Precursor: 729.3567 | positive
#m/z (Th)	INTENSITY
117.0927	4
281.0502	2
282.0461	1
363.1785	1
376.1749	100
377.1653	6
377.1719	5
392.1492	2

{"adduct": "[2M+Na]+", "formula": "C19H23N5O2", "fragments": "376.1749 C19H23N5NaO2+", "smiles": "O=C(Nc1ccccc1)C1CCCN(C(=O)C2CCc3[nH]nnc3C2)C1", "instrument": "Bruker timsTOF Pro 2", "collision_energy": "40 eV", "ccs": "256.0"}
